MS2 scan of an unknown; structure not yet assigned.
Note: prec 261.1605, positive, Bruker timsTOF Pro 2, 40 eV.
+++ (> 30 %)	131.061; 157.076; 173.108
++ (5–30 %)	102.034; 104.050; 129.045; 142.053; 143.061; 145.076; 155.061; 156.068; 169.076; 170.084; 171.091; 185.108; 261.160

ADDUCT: [M+H]+
FORMULA: C15H20N2O2
SMILES: C(OC)C1CN(c2ccc(C#N)cc2)CC(C)(C)O1
